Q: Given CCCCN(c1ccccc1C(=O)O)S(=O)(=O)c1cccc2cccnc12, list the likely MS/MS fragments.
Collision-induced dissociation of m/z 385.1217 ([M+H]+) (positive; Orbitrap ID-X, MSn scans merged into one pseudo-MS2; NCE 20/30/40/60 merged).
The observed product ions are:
large:
51.0229 [C4H3+]	77.0385 [C6H5+]	95.0490 [C6H7O+]	132.0443 [C8H6NO+]
medium:
105.0334 [C7H5O+]	106.0650 [C7H8N+]	150.0548 [C8H8NO2+]	385.1211 [C20H21N2O4S+]
